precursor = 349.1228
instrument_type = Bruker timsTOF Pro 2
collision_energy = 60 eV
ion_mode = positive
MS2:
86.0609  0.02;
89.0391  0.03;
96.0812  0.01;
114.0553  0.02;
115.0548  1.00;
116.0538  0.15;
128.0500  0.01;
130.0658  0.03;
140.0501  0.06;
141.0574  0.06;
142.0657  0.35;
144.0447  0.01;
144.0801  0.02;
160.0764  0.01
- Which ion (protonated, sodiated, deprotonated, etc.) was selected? [M+H]+
- State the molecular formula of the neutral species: C17H20N2O4S
- Proposed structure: CCC1C(C(=O)O)CCN1S(=O)(=O)c1cccc2ccc(C)nc12
- Which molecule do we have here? 2-ethyl-1-[(2-methylquinolin-8-yl)sulfonyl]pyrrolidine-3-carboxylic acid
